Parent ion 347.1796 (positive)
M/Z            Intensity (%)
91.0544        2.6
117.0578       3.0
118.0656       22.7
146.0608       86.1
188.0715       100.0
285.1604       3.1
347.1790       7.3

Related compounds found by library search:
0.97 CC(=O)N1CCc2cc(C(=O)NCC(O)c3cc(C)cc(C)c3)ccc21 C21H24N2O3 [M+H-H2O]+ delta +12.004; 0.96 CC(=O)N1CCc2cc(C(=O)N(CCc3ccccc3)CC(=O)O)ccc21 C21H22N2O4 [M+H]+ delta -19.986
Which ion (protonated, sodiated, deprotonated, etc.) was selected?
[M+H]+
Determine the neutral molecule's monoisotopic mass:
346.1715
Possible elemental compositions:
C12H26N8S2 (+0.4 ppm), C27H22 (+0.5 ppm), C13H25F3N2O5 (+2.2 ppm), C19H26N2O2S (+2.4 ppm), C18H25F3O3 (-9.4 ppm); 56 CHNOPSFCl formulas within 10 ppm
Assigned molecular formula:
C19H26N2O2S
Which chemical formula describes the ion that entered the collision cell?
C19H27N2O2S+
Identify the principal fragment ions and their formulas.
188.0715 C11H10NO2+, 146.0608 C9H8NO+, 118.0656 C8H8N+
Hallmark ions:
91.0544 = benzyl/tropylium
What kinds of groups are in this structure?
amide; thioether; benzene ring
Elucidated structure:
CCSC1CCCCN(C(=O)c2ccc3c(c2)CCN3C(C)=O)C1
Which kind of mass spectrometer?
Bruker timsTOF Pro 2
Which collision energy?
20/40/60 eV combined
CCS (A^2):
186.4
